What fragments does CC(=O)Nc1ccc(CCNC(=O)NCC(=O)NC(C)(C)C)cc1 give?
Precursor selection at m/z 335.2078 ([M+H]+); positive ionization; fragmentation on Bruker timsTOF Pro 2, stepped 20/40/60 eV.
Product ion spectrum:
(131.1186 | 100) "C6H15N2O+"|(205.0976 | 35) "C11H13N2O2+"|(120.0816 | 34) "C8H10N+"|(75.0566 | 18) "C2H7N2O+"|(162.0922 | 13) "C10H12NO+"|(234.1248 | 13) "C12H16N3O2+"|(262.1193 | 8) "C13H16N3O3+"|(179.1190 | 5) "C10H15N2O+"|
(335.2078 | 4) "C17H27N4O3+"
CCS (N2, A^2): 173.8
